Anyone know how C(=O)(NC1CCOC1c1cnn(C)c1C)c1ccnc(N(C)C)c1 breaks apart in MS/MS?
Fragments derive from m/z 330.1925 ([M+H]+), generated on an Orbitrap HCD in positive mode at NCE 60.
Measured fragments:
+++ (30-100%): 94.065 [C6H8N+] | ++ (5-30%): 80.049 [C5H6N+] / 109.076 [C6H9N2+] / 121.076 [C7H9N2+] / 122.083 [C7H10N2+] / 149.071 [C8H9N2O+] | + (0-5%): 137.107 [C8H13N2+] / 166.097 [C8H12N3O+]
